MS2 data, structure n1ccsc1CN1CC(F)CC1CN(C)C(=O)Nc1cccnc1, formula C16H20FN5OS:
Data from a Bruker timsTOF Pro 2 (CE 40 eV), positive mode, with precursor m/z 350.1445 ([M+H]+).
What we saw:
| m/z | rel. int. | ion |
|---|---|---|
| 86.006 | 5 | C3H4NS+ |
| 98.006 | 18 | C4H4NS+ |
| 102.072 | 11 | C5H9FN+ |
| 112.022 | 8 | C5H6NS+ |
| 114.072 | 14 | C6H9FN+ |
| 121.040 | 100 | C6H5N2O+ |
| 145.114 | 10 | C7H14FN2+ |
| 199.070 | 69 | C9H12FN2S+ |
